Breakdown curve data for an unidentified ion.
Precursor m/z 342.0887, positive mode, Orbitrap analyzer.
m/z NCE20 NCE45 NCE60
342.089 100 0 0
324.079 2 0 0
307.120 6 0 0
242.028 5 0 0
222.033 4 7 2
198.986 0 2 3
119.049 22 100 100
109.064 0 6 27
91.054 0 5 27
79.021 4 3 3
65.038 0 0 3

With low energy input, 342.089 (C19H17ClNO3+) is the prominent product ion; with high energy input, 119.049 (C8H7O+) is.
adduct	[M+H]+
fragments	119.049 C8H7O+; 91.054 C7H7+
formula	C19H16ClNO3
smiles	Cc1cccc(C(=O)Nc2ccc(-c3ccc(CO)o3)c(Cl)c2)c1
